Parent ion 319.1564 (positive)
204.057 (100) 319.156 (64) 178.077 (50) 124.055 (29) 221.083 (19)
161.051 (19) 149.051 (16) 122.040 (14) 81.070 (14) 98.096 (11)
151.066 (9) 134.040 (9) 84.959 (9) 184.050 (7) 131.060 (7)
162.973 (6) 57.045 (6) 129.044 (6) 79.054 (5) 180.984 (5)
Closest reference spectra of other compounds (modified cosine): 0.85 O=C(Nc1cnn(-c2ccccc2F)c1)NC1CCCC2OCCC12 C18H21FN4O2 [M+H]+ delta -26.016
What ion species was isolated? [M+H]+
Molecule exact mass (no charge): 318.1492
Candidate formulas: C16H19FN4O2 (-0.3 ppm), C16H27FOS2 (+1.2 ppm), C18H23ClN2O (-2.4 ppm), C11H22F4N4S (-3.2 ppm); 20 CHNOPSFCl formulas within 5 ppm
Composition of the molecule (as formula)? C16H19FN4O2
Note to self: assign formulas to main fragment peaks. 221.083 C10H10FN4O+; 204.057 C10H7FN3O+; 184.050 C10H6N3O+; 178.077 C9H9FN3+; 161.051 C9H6FN2+; 98.096 C6H12N+; 81.070 C6H9+; 57.045 C2H5N2+
Report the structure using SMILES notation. O=C(Nc1cnn(-c2ccccc2F)c1)NC1CCC(O)CC1
Instrument: Orbitrap ID-X
CE: merged NCE 20/30/60
